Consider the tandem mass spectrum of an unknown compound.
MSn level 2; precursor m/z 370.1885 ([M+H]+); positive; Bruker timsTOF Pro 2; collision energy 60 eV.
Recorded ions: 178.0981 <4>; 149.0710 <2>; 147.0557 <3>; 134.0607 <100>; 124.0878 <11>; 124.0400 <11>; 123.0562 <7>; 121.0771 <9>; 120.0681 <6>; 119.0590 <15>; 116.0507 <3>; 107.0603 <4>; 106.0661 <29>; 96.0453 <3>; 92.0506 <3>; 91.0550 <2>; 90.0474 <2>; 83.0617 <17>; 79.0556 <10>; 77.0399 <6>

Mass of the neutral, [M+H]+ basis: 370.1885 - 1.0073 = 369.1812 Da
With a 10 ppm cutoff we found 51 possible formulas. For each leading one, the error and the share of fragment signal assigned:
C16H24FN5O4 0.0 ppm, 100%
C17H28N3O4P -1.4 ppm, 100%
C19H23N5O3 +3.1 ppm, 100%
Coverage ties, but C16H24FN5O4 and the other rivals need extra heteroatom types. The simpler C19H23N5O3 is right (+3.1 ppm; RDBE 11).
Formulas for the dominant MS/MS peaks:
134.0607 C8H8NO+, loss of C11H16N4O2
124.0878 C6H10N3+, loss of C13H14N2O3
124.0400 C6H6NO2+, loss of C13H18N4O
121.0771 C7H9N2+, loss of C12H15N3O3
106.0661 C7H8N+, loss of C12H16N4O3
83.0617 C4H7N2+, loss of C15H17N3O3
79.0556 C6H7+, loss of C13H17N5O3
Substructure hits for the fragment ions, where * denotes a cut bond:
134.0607 *Cc1cccc(C(N)=O)c1
124.0878 *C(c1nccn1C)N(*)C
124.0400 *C(=O)C1CC(=O)N(C)C1*
83.0617 *c1nccn1C
Structure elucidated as CN(Cc1cccc(C(N)=O)c1)C(=O)C1CC(=O)N(C)C1c1nccn1C; its formula is C19H23N5O3.
